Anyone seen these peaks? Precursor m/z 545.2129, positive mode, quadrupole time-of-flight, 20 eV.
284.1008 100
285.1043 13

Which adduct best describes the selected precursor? [2M+Na]+. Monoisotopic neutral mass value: 261.1113. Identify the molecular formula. C13H15N3O3. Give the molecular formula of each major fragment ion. 284.1008 C13H15N3NaO3+.
